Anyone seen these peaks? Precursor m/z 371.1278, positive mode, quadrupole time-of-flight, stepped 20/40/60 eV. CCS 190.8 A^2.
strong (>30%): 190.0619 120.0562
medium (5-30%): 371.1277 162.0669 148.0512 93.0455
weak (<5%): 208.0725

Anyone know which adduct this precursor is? [M+H]+. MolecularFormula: C19H19ClN4O2. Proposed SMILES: Cc1oc(-c2cnn(C)c2)nc1C(=O)N1CC(C)(C)c2c(Cl)cccc21. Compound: 4-chloro-3,3-dimethyl-1-[5-methyl-2-(1-methyl-1H-pyrazol-4-yl)-1,3-oxazole-4-carbonyl]-2,3-dihydro-1H-indole.
